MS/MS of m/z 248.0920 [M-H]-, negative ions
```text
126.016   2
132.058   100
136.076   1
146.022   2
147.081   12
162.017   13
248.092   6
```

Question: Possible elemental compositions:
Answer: C8H16ClN5O2 (+0.1 ppm), C8H15F4NO3 (+1.9 ppm), C14H16FNS (+2.1 ppm), C11H17F2NOS (-2.5 ppm), C13H15NO4 (-3.3 ppm); 6 CHNOPSFCl formulas within 5 ppm
Question: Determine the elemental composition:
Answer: C13H15NO4
Question: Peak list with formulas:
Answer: 147.081 C10H11O-; 132.058 C9H8O-
Question: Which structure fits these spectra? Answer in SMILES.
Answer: COc1ccc(C2C(C(=O)O)CC(=O)N2C)cc1
Question: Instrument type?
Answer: Orbitrap ID-X
Question: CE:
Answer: 30% (normalized)
